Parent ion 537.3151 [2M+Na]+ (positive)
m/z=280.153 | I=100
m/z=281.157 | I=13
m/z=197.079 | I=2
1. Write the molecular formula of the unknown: C13H23NO4
2. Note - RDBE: 3
3. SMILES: CC(OCC1CCCO1)C(=O)N1CCCC1CO
4. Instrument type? Bruker timsTOF Pro 2
5. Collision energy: 60 eV
6. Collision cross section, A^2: 219.6
